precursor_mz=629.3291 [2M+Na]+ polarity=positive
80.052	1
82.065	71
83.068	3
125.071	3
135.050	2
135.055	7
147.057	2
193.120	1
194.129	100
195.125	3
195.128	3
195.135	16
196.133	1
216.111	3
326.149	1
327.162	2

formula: C15H21N5O2
groups: tertiary amine; pyrrolidine
smiles: CC(C)c1nnc(CN2CCCC2c2noc(C3CC3)n2)o1
name: 5-cyclopropyl-3-(1-{[5-(propan-2-yl)-1,3,4-oxadiazol-2-yl]methyl}pyrrolidin-2-yl)-1,2,4-oxadiazole
instrument: Bruker timsTOF Pro 2
collision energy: 60 eV
ccs: 243.6
